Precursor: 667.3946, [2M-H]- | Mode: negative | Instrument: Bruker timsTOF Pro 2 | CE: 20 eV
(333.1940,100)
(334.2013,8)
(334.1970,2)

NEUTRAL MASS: 334.2005
FORMULA: C17H26N4O3
RDBE: 7
